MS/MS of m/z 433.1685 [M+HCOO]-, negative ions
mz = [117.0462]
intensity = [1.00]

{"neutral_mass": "388.1699", "candidate_formulas": "C23H21FN4O (+0.9 ppm), C23H29FS2 (+2.1 ppm), C12H29N4O8P (-5.2 ppm), C15H22F2N6O4 (+8.3 ppm), C12H27Cl2FN8O (+8.8 ppm); 101 CHNOPSFCl formulas within 10 ppm", "formula": "C23H21FN4O", "groups": "urea, benzene ring, imidazole, aryl fluoride", "smiles": "O=C(NCc1ccccc1)NC(Cn1cnc2ccccc21)c1ccc(F)cc1", "instrument": "Bruker timsTOF Pro 2", "collision_energy": "40 eV", "ccs": "206.4"}
